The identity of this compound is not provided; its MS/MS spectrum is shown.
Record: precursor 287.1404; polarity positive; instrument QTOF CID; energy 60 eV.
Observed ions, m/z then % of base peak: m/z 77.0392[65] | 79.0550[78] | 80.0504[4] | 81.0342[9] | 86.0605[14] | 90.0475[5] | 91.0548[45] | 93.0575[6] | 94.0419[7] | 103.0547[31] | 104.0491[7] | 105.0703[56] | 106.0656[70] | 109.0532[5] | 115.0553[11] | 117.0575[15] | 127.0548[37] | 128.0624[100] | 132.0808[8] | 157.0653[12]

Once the [M+H]+ adduct is accounted for, M = 287.1404 - 1.0073 = 286.1331 Da.
Searched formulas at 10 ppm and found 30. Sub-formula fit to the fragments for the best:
C14H15FN6 -3.8 ppm, 87%
C16H18N2O3 +4.8 ppm, 94%
C10H19N6O2P +8.4 ppm, 92%
Top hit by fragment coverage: C16H18N2O3 [+4.8 ppm, RDBE 9]
Fragment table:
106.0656 C7H8N+, loss of C9H11NO3
103.0547 C8H7+, loss of C8H12N2O3
91.0548 C7H7+, loss of C9H12N2O3; benzyl/tropylium
79.0550 C6H7+, loss of C10H12N2O3
77.0392 C6H5+, loss of C10H14N2O3; phenyl
Structural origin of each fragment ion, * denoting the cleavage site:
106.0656 *C(N)c1ccccc1
91.0548 *C(*)c1ccccc1
79.0550 *c1ccccc1
77.0392 *c1ccccc1
Pretty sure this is 2-amino-1-[2-(furan-2-yl)morpholin-4-yl]-2-phenylethan-1-one, C16H18N2O3, SMILES NC(C(=O)N1CCOC(c2ccco2)C1)c1ccccc1.
